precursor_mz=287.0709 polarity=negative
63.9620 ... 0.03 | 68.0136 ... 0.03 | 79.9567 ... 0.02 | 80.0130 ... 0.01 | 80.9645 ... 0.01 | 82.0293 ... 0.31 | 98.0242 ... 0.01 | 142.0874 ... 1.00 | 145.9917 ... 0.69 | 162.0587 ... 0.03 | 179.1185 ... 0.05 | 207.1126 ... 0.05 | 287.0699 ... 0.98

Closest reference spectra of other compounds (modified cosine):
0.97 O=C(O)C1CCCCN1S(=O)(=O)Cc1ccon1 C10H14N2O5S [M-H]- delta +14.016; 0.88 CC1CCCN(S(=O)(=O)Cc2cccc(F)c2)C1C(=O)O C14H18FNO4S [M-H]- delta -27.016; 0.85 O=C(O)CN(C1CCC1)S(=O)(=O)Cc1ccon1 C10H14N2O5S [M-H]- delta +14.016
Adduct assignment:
[M-H]-
Candidate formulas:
C10H22FO2PS2 (-0.4 ppm), C11H16N2O5S (+0.6 ppm), C9H18FO7P (+2.6 ppm), C15H8N6O (+7.7 ppm), C9H19ClFN2O3P (-8.4 ppm); 53 CHNOPSFCl formulas within 10 ppm
Elemental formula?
C11H16N2O5S
Determine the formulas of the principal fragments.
145.9917 C4H4NO3S-; 142.0874 C7H12NO2-; 82.0293 C4H4NO-; 63.9620 O2S-
rdbe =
5
Structure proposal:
CC1CCCN(S(=O)(=O)Cc2ccon2)C1C(=O)O
Which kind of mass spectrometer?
Bruker timsTOF Pro 2
Energy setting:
stepped 20/40/60 eV
CCS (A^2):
158.1
